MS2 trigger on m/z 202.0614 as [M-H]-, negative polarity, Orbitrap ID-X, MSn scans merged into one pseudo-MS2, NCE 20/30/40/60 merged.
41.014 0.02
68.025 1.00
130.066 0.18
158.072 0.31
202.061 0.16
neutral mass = 203.0695
formula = C10H9N3O2
fragments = 158.072 C9H8N3-; 68.025 C2H2N3-
neutral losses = CO2 (carbon dioxide) to 158.072
smiles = O=C(O)c1cccc(Cn2ccnn2)c1
